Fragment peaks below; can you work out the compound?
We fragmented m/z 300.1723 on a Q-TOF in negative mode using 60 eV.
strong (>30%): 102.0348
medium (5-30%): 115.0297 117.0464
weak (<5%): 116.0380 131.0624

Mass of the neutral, [M-H]- basis: 300.1723 + 1.0073 = 301.1796 Da
Mass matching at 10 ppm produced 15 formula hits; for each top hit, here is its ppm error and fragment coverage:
C10H23N9S -0.5 ppm, 95%
C17H23N3O2 +1.8 ppm, 100%
C14H24FN3O3 -2.0 ppm, 15%
C10H20FN9O +6.9 ppm, 95%
C15H22F3N3 +9.9 ppm, 95%
On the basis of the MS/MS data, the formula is C17H23N3O2 (+1.8 ppm; 8 rings and double bonds).
Annotated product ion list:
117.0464 C7H5N2-, loss of C10H17NO2
116.0380 C7H4N2-, loss of C10H18NO2
115.0297 C7H3N2-, loss of C10H19NO2
102.0348 C7H4N-, loss of C10H18N2O2
Here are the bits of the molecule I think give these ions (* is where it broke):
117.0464 *Nc1ccc(C#N)cc1
116.0380 *Nc1ccc(C#N)cc1
115.0297 *Nc1ccc(C#N)cc1
102.0348 *c1ccc(C#N)cc1
Solution: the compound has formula C17H23N3O2 and SMILES CC1CC(CNC(=O)CNc2ccc(C#N)cc2)CC(C)O1.
